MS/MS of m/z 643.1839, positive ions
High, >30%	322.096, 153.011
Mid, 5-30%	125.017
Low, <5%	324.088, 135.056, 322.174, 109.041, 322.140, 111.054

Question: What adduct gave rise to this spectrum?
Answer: [2M+H]+
Question: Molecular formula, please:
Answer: C15H16ClN3O3
Question: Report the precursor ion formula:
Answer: C30H33Cl2N6O6+
Question: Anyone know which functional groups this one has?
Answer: amide; benzene ring; pyrazole; aryl chloride
Question: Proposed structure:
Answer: Cc1ccc(Cl)cc1C(=O)NC1COCC1Oc1cn[nH]c1
Question: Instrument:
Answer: Bruker timsTOF Pro 2
Question: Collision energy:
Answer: 20/40/60 eV combined
Question: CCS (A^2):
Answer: 234.7
